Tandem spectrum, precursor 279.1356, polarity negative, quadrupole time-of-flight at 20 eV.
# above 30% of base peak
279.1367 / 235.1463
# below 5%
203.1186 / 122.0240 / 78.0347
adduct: [M-H]-
neutral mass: 280.1423
candidate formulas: C14H20N2O4 (+2.0 ppm), C11H21FN2O5 (-2.0 ppm), C14H23ClF2O (+8.3 ppm); 18 CHNOPSFCl formulas within 10 ppm
formula: C14H20N2O4
fragments: 235.1463 C13H19N2O2-; 203.1186 C12H15N2O-; 122.0240 C6H4NO2-
smiles: COC(CNC(=O)c1ccnc(C(=O)O)c1)C(C)(C)C
